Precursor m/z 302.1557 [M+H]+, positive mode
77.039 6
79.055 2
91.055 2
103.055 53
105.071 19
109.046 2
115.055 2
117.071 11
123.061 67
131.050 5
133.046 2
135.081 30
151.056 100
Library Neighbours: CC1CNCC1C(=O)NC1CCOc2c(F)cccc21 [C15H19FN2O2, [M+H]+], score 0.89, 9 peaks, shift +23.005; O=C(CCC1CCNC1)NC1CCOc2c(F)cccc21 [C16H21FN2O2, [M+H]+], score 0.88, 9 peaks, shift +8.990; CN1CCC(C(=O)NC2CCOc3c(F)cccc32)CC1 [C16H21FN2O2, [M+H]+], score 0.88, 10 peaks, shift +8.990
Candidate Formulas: C10H22ClF2N5O (+1.1 ppm), C18H20FNO2 (+2.0 ppm), C12H25ClFNO4 (+9.3 ppm); 25 CHNOPSFCl formulas within 10 ppm
Formula: C18H20FNO2
Smiles: C1CC(NC(C)c2cccc(CO)c2)c2cccc(F)c2O1
Name: [3-(1-{[(4R)-8-fluoro-3,4-dihydro-2H-1-benzopyran-4-yl]amino}ethyl)phenyl]methanol
Instrument: Bruker timsTOF Pro 2
Collision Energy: 40 eV
Ccs: 172.8
